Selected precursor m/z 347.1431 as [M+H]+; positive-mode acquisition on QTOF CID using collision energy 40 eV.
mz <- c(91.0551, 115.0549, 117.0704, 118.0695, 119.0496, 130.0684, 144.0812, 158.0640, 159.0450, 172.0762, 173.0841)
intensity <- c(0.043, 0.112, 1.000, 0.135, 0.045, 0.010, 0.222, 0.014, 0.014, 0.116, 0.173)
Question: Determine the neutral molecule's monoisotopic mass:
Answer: 346.1351
Question: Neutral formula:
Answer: C18H22N2O3S
Question: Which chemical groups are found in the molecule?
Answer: amide; benzene ring
Question: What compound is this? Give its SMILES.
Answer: c1(CS(=O)CC(=O)NC2CCCC2)coc(-c2ccc(C)cc2)n1
